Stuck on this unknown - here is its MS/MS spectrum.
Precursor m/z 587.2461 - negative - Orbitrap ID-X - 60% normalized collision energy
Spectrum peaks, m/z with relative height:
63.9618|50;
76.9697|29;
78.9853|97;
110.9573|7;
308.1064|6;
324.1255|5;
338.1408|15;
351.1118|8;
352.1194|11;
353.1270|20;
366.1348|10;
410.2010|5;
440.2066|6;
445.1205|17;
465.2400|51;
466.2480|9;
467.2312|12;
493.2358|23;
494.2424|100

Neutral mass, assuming [M-H]-: 587.2461 + 1.0073 = 588.2534 Da.
Formula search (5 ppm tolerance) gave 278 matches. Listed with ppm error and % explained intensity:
C27H43F2N4O2PS2 +0.1 ppm, 97%
C29H41N4O5PS -0.3 ppm, 95%
C30H41ClN4O4S -0.6 ppm, 94%
C28H37FN6O5S +0.6 ppm, 94%
Spectrum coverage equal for C28H37FN6O5S and C27H43F2N4O2PS2. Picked C28H37FN6O5S, +0.6 ppm, RDBE 13.
Here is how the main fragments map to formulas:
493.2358 C26H30FN6O3-, loss of C2H6O2S
78.9853 CH3O2S-, loss of C27H33FN6O3
76.9697 CHO2S-, loss of C27H35FN6O3
63.9618 O2S-, loss of C28H36FN6O3
Q: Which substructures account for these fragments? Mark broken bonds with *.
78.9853 *S(C)(=O)=O
76.9697 *S(C)(=O)=O
What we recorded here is linperlisib, with formula C28H37FN6O5S and SMILES C(c1cc(F)cc2c(-c3cnc(OC)c(NS(C)(=O)=O)c3)nc(N3CCOCC3)nc12)N1CCC(C(C)(C)O)CC1.
Exact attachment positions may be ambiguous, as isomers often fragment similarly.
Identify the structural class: Organoheterocyclic compounds > Diazines > Pyrimidines and pyrimidine derivatives
